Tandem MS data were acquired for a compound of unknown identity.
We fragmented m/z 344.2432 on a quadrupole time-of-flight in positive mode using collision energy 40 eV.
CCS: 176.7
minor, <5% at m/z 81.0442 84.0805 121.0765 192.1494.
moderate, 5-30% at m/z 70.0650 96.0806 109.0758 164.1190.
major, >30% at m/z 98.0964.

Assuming [M+H]+, subtracting the adduct gives 344.2432 - 1.0073 = 343.2359 Da for the neutral.
Candidates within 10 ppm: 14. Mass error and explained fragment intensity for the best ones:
C19H29N5O -3.7 ppm, 100%
C16H30FN5O2 -7.1 ppm, 100%
C14H29N7O3 +8.0 ppm, 100%
C17H34N3O2P -8.6 ppm, 100%
Fragment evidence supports C19H29N5O and C14H29N7O3 equally; accepted formula C19H29N5O at -3.7 ppm with RDBE 8.
Subformula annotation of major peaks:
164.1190 C9H14N3+, loss of C10H16N2O
121.0765 C7H9N2+, loss of C12H21N3O
109.0758 C6H9N2+, loss of C13H21N3O
98.0964 C6H12N+, loss of C13H18N4O
96.0806 C6H10N+, loss of C13H20N4O
84.0805 C5H10N+, loss of C14H20N4O; tetrahydropyridinium (piperidine type)
70.0650 C4H8N+, loss of C15H22N4O
Formula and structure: C19H29N5O; CCn1nccc1C1OCCCC1CN1CCC(n2ccnc2)CC1
